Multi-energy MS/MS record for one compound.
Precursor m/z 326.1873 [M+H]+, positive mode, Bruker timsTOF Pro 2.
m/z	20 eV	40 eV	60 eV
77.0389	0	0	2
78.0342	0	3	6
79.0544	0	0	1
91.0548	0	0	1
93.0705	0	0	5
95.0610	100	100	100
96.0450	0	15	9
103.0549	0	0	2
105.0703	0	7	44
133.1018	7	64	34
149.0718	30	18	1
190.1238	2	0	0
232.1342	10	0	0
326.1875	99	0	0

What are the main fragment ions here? 149.0718 C8H9N2O+, 133.1018 C10H13+, 96.0450 C5H6NO+, 95.0610 C5H7N2+
Based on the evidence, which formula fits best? C19H23N3O2
What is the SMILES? Cc1ccc(C(C)(C)C(=O)NCCC(=O)Nc2ccncc2)cc1
